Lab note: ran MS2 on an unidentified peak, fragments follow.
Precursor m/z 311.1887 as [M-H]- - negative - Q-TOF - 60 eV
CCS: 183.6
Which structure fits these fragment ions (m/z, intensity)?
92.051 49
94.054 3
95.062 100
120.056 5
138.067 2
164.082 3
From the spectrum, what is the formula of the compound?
C18H24N4O
Best-matching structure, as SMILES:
CCC1CN(c2ccccc2)CCN1C(=O)c1nc(C)[nH]c1C
